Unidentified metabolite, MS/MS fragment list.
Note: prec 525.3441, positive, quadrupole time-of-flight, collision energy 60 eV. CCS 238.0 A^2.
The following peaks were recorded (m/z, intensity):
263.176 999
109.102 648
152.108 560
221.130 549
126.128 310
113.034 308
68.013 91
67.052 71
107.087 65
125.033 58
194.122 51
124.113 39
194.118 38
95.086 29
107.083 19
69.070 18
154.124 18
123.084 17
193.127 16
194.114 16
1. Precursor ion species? [2M+H]+
2. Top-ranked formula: C15H22N2O2
3. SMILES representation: CC(C)c1cc(C(=O)N2CC3CCCCC3C2)on1
4. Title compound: 2-[3-(propan-2-yl)-1,2-oxazole-5-carbonyl]-octahydro-1H-isoindole
